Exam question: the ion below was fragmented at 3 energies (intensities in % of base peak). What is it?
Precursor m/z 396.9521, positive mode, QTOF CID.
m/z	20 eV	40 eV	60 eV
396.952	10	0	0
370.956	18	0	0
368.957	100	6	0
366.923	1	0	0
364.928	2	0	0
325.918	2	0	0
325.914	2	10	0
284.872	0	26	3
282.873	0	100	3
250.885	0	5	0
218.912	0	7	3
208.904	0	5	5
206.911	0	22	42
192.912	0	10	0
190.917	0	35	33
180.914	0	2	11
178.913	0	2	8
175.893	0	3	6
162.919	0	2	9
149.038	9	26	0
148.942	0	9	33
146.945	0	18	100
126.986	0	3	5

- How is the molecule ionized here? [M+H]+
- Which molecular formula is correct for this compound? C11H13BrN2O5S2
- Canonical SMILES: COC(=O)c1cc(Br)c(S(=O)(=O)N2CCNC(=O)C2C)s1
